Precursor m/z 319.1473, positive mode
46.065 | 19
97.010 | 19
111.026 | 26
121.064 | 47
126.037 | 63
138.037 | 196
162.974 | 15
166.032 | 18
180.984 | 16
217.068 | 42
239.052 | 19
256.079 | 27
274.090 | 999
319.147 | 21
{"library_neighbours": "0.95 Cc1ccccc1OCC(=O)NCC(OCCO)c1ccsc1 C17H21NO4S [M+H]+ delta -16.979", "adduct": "[M+H]+", "neutral_mass": "318.1402", "candidate_formulas": "C17H22N2O2S (-0.6 ppm), C17H19F5 (-2.1 ppm), C10H22N8S2 (-2.7 ppm), C12H17F3N6O (-4.9 ppm); 24 CHNOPSFCl formulas within 5 ppm", "formula": "C17H22N2O2S", "precursor_ion": "C17H23N2O2S+", "fragments": "274.090 C15H16NO2S+; 138.037 C7H8NS+; 126.037 C6H8NS+", "smiles": "Cc1ccccc1OCC(=O)NCC(c1cccs1)N(C)C", "instrument": "Orbitrap ID-X", "collision_energy": "20% (normalized)"}
